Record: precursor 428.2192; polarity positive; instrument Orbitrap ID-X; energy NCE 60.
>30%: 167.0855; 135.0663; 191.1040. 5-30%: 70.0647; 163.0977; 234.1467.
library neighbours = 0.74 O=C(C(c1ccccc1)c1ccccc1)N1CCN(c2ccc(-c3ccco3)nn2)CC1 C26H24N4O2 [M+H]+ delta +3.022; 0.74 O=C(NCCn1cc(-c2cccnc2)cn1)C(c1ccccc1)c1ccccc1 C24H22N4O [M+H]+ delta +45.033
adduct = [M+H]+
neutral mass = 427.2121
formula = C24H25N7O
fragments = 191.1040 C8H11N6+; 167.0855 C13H11+; 70.0647 C4H8N+
smiles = c1nc(N2CCN(C(=O)Cc3ccc(-c4ccccc4)cc3)CC2)c2nnn(CC)c2n1
